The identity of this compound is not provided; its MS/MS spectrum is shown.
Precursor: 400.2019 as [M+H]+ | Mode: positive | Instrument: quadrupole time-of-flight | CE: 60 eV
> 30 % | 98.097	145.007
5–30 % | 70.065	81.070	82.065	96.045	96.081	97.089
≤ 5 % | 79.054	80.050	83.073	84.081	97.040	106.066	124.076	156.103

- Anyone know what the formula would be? C17H29N5O4S
- Compound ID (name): 3-methoxy-3-methyl-N-{1-[(1-methyl-1H-pyrazol-4-yl)sulfonyl]piperidin-4-yl}piperidine-1-carboxamide
- In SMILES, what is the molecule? COC1(C)CCCN(C(=O)NC2CCN(S(=O)(=O)c3cnn(C)c3)CC2)C1
